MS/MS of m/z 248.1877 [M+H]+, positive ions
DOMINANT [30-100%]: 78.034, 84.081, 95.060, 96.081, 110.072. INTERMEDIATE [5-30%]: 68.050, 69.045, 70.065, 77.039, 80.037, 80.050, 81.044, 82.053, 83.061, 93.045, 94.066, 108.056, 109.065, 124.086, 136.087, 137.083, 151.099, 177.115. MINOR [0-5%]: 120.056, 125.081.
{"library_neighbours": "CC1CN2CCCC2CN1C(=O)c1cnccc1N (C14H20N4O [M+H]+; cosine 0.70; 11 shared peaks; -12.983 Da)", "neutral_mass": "247.1797", "formula": "C13H21N5", "fragments": "151.099 C7H11N4+; 137.083 C6H9N4+; 110.072 C5H8N3+; 108.056 C5H6N3+; 96.081 C6H10N+; 95.060 C5H7N2+; 84.081 C5H10N+; 78.034 C5H4N+", "rdbe": "6", "groups": "tertiary amine, pyrrolidine", "smiles": "C1CCCN1C1CCN(c2nnc(C)c(C)n2)C1", "instrument": "Bruker timsTOF Pro 2", "collision_energy": "60 eV", "ccs": "157.4"}
